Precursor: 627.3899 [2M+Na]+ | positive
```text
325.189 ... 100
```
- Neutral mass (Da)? 302.1994
- What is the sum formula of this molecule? C18H26N2O2
- Assign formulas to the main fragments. 325.189 C18H26N2NaO2+
- Instrument: Bruker timsTOF Pro 2
- CE: stepped 20/40/60 eV
- CCS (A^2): 277.8
